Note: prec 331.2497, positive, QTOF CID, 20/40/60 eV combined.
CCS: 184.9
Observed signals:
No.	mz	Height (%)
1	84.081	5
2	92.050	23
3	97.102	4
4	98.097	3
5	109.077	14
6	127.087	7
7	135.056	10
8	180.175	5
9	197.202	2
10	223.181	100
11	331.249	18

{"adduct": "[M+H]+", "formula": "C19H30N4O", "smiles": "O=C(NCc1ccccn1)NC1CCN(CC2CCCCC2)CC1"}
